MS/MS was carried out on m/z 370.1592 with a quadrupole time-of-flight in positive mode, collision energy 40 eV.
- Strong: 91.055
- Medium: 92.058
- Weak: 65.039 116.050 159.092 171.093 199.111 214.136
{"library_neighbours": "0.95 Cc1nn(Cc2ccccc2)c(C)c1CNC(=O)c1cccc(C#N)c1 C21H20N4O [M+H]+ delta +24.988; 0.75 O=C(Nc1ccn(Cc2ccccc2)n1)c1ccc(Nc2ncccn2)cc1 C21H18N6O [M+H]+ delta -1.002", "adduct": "[M+H]+", "formula": "C20H23N3O2S", "diagnostic_ions": "91.055 = benzyl/tropylium", "smiles": "c1ccccc1CS(=O)(=O)N1CCN(Cc2ccc(C#N)cc2)CC1C"}
